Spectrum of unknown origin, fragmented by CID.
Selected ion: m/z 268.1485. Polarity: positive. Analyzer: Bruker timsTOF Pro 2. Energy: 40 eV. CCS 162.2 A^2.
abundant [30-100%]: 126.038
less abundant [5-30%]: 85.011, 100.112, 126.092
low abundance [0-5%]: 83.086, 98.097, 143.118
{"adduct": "[M+H]+", "precursor_ion": "C13H22N3OS+", "formula": "C13H21N3OS", "groups": "urea; thiazole", "smiles": "C(=O)(NC(C)c1csc(C)n1)N1CCCCCC1"}
